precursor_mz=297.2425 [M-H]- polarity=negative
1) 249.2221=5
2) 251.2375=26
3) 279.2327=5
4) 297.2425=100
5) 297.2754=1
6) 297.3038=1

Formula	C18H34O3
Smiles	CCCCCCCCC=CCCCCCCC(O)C(=O)O
Name	2-hydroxyoleic acid
Instrument	Orbitrap ID-X, MSn scans merged into one pseudo-MS2
Collision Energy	merged NCE 20/40/45/60
